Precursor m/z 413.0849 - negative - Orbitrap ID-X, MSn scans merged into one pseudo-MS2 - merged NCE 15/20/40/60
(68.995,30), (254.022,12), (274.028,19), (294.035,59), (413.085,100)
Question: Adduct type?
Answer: [M+Cl]-
Question: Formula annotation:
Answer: C17H16F6N2O
Question: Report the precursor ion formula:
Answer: C17H16ClF6N2O-
Question: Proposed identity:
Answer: mefloquine
Question: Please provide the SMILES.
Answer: OC(c1cc(C(F)(F)F)nc2c(C(F)(F)F)cccc12)C1CCCCN1
